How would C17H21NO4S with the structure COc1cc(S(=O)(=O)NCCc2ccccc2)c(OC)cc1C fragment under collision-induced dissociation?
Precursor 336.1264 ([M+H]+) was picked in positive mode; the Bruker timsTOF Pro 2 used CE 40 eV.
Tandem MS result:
[105.071,1000] = C8H9+
[91.055,881] = C7H7+
[121.066,341] = C8H9O+
[123.081,315] = C8H11O+
[139.076,309] = C8H11O2+
[77.039,264] = C6H5+
[108.058,167] = C7H8O+
[79.055,138] = C6H7+
[103.055,122] = C8H7+
[93.070,99] = C7H9+
[167.071,92]
[106.042,79] = C7H6O+
Collision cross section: 175.6
